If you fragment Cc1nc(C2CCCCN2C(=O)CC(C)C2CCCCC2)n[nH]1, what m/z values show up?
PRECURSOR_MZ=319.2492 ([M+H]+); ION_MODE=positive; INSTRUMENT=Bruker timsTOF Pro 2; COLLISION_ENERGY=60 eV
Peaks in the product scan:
strong (>30%): 84.057 84.082
medium (5-30%): 79.055 91.055 93.071 109.102 150.104
weak (<5%): 77.039
Ion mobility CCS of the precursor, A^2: 183.5
